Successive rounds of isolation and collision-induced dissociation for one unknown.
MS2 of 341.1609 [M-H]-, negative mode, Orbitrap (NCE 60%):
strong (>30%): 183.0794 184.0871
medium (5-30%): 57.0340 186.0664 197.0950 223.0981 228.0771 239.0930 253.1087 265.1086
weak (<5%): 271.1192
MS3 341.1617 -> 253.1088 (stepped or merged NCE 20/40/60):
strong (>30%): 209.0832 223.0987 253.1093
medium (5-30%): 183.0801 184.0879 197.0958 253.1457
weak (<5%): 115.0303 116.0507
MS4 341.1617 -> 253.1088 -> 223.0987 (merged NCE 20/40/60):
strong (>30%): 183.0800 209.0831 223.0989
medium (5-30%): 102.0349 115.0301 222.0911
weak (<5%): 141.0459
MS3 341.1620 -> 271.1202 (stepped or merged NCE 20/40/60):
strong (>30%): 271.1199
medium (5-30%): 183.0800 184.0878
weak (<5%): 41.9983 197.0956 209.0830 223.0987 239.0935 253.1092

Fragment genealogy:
C18H21N4O3- -(C4H8O2)-> C14H13N4O- -(CH2O)-> C13H11N4-
C18H21N4O3- -(C4H6O)-> C14H15N4O2-
{"formula": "C18H22N4O3", "smiles": "O=C(c1ccc(-c2n[nH]c(C3CC3)n2)cc1)N1CCOCC1CCO"}
